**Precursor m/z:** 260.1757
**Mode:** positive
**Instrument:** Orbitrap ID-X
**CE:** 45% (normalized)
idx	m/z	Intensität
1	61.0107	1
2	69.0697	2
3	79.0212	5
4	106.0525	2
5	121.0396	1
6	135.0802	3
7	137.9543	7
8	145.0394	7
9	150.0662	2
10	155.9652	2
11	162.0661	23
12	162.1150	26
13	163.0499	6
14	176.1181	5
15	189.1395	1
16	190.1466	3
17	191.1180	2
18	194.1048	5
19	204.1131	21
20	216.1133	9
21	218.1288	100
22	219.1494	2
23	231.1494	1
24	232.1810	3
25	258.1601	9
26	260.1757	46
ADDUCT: [M+H]+
NEUTRAL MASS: 259.1685
PRECURSOR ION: C15H22N3O+
FORMULA: C15H21N3O
RDBE: 7
SMILES: CC1CN(C(=O)c2ccnc(N3CCC(C)C3)c2)C1
